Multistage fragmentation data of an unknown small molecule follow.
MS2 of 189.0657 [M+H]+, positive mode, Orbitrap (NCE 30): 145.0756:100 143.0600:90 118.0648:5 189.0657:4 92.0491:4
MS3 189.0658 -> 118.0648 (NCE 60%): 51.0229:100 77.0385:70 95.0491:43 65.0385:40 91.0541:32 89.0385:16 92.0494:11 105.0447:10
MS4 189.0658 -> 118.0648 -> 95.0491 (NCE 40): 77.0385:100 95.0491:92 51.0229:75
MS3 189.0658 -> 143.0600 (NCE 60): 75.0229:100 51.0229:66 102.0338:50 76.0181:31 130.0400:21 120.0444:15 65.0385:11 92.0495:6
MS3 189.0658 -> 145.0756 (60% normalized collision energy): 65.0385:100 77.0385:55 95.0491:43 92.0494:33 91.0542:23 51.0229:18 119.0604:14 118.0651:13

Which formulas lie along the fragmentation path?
C10H9N2O2+ -(CH2O2)-> C9H7N2+
C10H9N2O2+ -(CO2)-> C9H9N2+
FORMULA	C10H8N2O2
SMILES	Cc1nc2ccccc2nc1C(=O)O
NAME	3-methylquinoxaline-2-carboxylic acid
